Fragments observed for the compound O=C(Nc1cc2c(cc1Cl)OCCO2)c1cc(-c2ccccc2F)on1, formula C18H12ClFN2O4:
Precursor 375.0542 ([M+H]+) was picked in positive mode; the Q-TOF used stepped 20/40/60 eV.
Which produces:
94.0293 : 0.079
95.0297 : 0.144 "C6H4F+"
107.0299 : 0.123
123.0248 : 0.964
128.9984 : 0.143
134.0409 : 0.266 "C8H5FN+"
184.0164 : 0.131 "C8H7ClNO2+"
185.0242 : 0.233
190.0304 : 1.000 "C10H5FNO2+"
212.0110 : 0.119 "C9H7ClNO3+"
311.0824 : 0.091 "C17H12FN2O3+"
312.0894 : 0.069 "C17H13FN2O3+"
340.0855 : 0.494 "C18H13FN2O4+"
357.0443 : 0.152 "C18H11ClFN2O3+"
375.0545 : 0.640 "C18H13ClFN2O4+"
